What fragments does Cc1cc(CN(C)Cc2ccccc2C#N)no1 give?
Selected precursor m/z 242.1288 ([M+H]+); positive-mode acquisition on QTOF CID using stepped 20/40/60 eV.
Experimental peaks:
- dominant (above 30% of base peak): 116.0500, 159.0925
- intermediate (5-30%): 89.0388, 242.1296
Ion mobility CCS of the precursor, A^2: 153.2
